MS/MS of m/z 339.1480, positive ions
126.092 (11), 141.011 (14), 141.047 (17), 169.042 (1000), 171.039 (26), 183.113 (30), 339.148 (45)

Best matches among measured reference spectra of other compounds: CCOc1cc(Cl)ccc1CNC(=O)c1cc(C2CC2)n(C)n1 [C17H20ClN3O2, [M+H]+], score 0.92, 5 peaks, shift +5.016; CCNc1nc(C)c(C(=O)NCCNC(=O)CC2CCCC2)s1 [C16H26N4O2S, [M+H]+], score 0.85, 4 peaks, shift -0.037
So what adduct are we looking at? [M+H]+
Which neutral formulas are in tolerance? C17H23ClN2O3 (+3.0 ppm), C23H18N2O (-3.5 ppm), C17H26Cl2F2 (+8.2 ppm); 54 CHNOPSFCl formulas within 10 ppm
Identify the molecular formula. C17H23ClN2O3
Compound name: 1-acetyl-N-[(4-chloro-2-ethoxyphenyl)methyl]-3-methylpyrrolidine-3-carboxamide
Translate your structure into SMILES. C(C)(=O)N1CCC(C)(C(=O)NCc2ccc(Cl)cc2OCC)C1
Instrument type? Bruker timsTOF Pro 2
Which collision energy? 20 eV
CCS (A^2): 179.2
